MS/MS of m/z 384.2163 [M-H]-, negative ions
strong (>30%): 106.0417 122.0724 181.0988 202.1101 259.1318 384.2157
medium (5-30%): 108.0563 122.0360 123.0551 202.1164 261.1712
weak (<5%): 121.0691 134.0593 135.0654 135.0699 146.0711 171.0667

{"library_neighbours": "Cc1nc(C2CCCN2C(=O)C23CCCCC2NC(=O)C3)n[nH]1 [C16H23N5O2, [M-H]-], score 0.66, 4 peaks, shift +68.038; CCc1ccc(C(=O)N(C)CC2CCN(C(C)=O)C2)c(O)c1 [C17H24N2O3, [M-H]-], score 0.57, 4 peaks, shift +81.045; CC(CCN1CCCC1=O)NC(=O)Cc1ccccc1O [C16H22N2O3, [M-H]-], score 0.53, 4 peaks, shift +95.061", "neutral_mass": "385.2226", "candidate_formulas": "C16H36FN3O2S2 (+0.7 ppm), C19H27N7O2 (+2.5 ppm), C12H32FN9S2 (+7.7 ppm), C12H32N7O5P (+8.6 ppm); 47 CHNOPSFCl formulas within 10 ppm", "formula": "C19H27N7O2", "precursor_ion": "C19H26N7O2-", "smiles": "Cc1cc(C)nc(-n2nc(C)cc2NC(=O)CNC2CCCCC2C(N)=O)n1", "name": "2-[({[1-(4,6-dimethylpyrimidin-2-yl)-3-methyl-1H-pyrazol-5-yl]carbamoyl}methyl)amino]cyclohexane-1-carboxamide", "instrument": "Bruker timsTOF Pro 2", "collision_energy": "stepped 20/40/60 eV", "ccs": "199.7"}
